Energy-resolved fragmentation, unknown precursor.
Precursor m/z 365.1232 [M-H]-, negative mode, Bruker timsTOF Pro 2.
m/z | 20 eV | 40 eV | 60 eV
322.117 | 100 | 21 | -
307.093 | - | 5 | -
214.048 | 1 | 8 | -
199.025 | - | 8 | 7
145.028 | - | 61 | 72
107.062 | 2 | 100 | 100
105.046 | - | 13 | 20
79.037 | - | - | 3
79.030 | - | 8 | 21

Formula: C17H17F3N4O2
Smiles: n1cc(C(=O)NC(C)(C(N)=O)c2cccc(C(F)(F)F)c2)c2n1CCC2
